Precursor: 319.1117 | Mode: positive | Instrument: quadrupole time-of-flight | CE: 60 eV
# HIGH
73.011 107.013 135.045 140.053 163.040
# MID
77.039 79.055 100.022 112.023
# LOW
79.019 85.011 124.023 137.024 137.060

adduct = [M+H]+
formula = C16H18N2O3S
smiles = Cc1cnc(C(C)(C)NC(=O)c2ccc3c(c2)OCCO3)s1
